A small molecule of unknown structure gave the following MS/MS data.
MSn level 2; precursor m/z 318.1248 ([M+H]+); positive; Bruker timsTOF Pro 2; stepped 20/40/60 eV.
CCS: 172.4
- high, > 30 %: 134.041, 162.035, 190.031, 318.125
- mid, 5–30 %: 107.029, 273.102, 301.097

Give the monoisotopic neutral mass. 317.1176. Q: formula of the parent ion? C16H17FN3O3+. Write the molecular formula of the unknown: C16H16FN3O3. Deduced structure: CC1CN(C(=O)c2cc(=O)[nH]c3cc(F)ccc23)CC1C(N)=O.
